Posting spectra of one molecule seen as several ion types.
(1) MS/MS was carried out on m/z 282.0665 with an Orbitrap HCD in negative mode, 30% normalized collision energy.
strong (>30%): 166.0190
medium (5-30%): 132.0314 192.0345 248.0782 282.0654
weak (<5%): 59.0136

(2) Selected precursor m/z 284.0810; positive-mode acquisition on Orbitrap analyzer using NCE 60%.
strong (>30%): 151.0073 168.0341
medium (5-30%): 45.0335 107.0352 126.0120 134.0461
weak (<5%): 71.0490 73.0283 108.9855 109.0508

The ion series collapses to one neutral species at 283.0738 from 282.0665 as [M-H]-, 283.0737 from 284.0810 as [M+H]+.
Q: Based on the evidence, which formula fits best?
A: C10H13N5O3S
Q: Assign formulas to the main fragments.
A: from the [M+H]+ precursor, 168.0341 C5H6N5S+, 151.0073 C5H3N4S+, 134.0461 C5H4N5+, 73.0283 C3H5O2+, 45.0335 C2H5O+
Q: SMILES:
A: Nc1nc(S)c2ncn(C3CC(O)C(CO)O3)c2n1
